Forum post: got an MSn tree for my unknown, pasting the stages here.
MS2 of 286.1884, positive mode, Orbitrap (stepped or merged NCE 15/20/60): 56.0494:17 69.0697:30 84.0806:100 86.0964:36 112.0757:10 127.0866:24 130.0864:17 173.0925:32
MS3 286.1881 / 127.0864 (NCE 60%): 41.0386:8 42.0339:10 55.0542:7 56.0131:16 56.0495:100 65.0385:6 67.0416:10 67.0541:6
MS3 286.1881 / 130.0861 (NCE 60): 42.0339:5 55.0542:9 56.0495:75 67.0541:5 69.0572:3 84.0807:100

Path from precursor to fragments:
C12H24N5O3+, minus C6H13N3O2 gives C6H11N2O+
C12H24N5O3+, minus C6H12N4O gives C6H12NO2+
ADDUCT: [M+H]+
FORMULA: C12H23N5O3
SMILES: CC1(CCCNC(=O)NCCCCC(N)C(=O)O)N=N1
NAME: DiZPK
